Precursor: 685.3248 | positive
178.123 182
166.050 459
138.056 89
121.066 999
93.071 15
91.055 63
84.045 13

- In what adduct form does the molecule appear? [2M+H]+
- Top-ranked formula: C19H22N2O4
- Structure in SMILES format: COc1ccccc1CN(C(=O)Cn1c(C)cc(O)cc1=O)C1CC1
- Instrument: Bruker timsTOF Pro 2
- Energy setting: 60 eV
- Collision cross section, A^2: 256.8
